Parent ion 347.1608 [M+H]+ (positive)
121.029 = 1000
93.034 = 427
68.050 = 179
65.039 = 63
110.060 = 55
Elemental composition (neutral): C18H22N2O5. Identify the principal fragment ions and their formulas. 121.029 C7H5O2+, 110.060 C6H8NO+, 93.034 C6H5O+, 68.050 C4H6N+, 65.039 C5H5+. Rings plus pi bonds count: 9. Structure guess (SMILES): COC(=O)CCN(C)C(=O)c1ccc(OCc2c(C)noc2C)cc1. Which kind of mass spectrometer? Bruker timsTOF Pro 2. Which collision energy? 60 eV. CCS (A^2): 190.0.
